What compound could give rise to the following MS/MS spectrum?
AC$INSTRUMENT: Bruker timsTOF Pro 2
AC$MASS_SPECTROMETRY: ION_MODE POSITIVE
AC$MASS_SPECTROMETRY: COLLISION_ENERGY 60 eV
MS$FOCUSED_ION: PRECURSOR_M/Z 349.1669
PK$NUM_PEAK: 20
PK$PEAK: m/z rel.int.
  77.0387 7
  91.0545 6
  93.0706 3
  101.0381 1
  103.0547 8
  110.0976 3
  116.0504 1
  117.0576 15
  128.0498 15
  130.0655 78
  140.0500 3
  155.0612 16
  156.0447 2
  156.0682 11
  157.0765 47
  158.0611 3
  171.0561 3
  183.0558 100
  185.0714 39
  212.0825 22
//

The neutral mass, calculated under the [M+H]+ assumption, is 349.1669 - 1.0073 = 348.1596 Da.
Elemental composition C20H20N4O2 (+2.9 ppm, RDBE 13), picked from 60 formulas within 10 ppm.
Observed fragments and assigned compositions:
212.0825 C12H10N3O+, loss of C8H11NO
185.0714 C11H9N2O+, loss of C9H12N2O
183.0558 C11H7N2O+, loss of C9H14N2O
157.0765 C10H9N2+, loss of C10H12N2O2
156.0682 C10H8N2+, loss of C10H13N2O2
155.0612 C10H7N2+, loss of C10H14N2O2
130.0655 C9H8N+, loss of C11H13N3O2
128.0498 C9H6N+, loss of C11H15N3O2
117.0576 C8H7N+, loss of C12H14N3O2
Parts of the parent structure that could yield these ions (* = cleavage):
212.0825 *CN1Cc2c(cnn2-c2ccccc2)C1=O
185.0714 *Cc1c(C(*)=O)cnn1-c1ccccc1
183.0558 *Cc1c(C(*)=O)cnn1-c1ccccc1
157.0765 *Cc1c(*)cnn1-c1ccccc1
All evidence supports C20H20N4O2 with the connectivity O=C1c2cnn(-c3ccccc3)c2CN1CC(=O)N1C2C=CCC1CC2.
